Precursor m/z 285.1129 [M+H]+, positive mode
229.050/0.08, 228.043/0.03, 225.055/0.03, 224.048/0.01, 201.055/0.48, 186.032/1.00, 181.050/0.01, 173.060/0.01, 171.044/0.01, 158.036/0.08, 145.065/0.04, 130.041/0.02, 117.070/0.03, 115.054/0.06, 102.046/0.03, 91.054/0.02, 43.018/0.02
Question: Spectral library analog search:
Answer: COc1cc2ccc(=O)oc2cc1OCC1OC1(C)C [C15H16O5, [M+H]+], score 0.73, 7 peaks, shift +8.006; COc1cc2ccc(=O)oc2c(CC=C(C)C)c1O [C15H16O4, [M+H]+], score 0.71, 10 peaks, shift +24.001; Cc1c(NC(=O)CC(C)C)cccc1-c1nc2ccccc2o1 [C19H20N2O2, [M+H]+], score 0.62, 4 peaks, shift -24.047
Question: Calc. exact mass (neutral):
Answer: 284.1049
Question: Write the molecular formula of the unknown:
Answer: C17H16O4
Question: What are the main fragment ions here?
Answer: 229.050 C13H9O4+; 201.055 C12H9O3+; 186.032 C11H6O3+
Question: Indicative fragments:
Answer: 91.054 = benzyl/tropylium
Question: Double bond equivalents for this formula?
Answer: 10
Question: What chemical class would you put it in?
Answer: Furanocoumarins
Question: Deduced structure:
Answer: C(C=C(C)C)c1c2occc2c(OC)c2ccc(=O)oc12
Question: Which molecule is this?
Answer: Swietenocoumarin B
Question: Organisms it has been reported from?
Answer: Dorstenia gigas, Chloroxylon faho
Question: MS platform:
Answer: Orbitrap ID-X
Question: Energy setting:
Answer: 60% (normalized)
